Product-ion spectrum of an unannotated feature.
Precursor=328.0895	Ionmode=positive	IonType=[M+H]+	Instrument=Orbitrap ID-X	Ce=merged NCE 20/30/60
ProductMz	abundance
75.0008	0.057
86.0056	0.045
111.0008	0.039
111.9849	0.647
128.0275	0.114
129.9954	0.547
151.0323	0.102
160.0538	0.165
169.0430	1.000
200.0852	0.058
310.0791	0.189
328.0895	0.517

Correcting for [M+H]+, the parent compound comes out at 328.0895 - 1.0073 = 327.0822 Da.
Within 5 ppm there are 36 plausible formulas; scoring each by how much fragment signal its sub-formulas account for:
C12H17N5O2S2 -0.4 ppm, 100%
C11H19ClFN3O3S +0.8 ppm, 97%
C10H19FN3O4PS +1.3 ppm, 100%
C9H15F2N5O4S +2.9 ppm, 94%
C9H18FN5O3S2 -3.9 ppm, 97%
Tied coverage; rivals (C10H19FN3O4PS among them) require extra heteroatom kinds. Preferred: C12H17N5O2S2, -0.4 ppm, RDBE 7.
What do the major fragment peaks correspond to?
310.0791 C12H16N5OS2+, loss of water (H2O)
169.0430 C7H9N2OS+, loss of C5H9N3OS
160.0538 C5H10N3OS+, loss of C7H8N2OS
128.0275 C4H6N3S+, loss of C8H12N2O2S
111.9849 C4H2NOS+, loss of C8H16N4OS
Interpreted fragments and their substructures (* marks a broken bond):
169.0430 *C(C)CNC(=O)c1ccsn1
160.0538 *Nc1nc(CCOC)ns1
111.9849 *C(=O)c1ccsn1
The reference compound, COCCc1nsc(NC(C)CNC(=O)c2ccsn2)n1, has the formula C12H17N5O2S2.
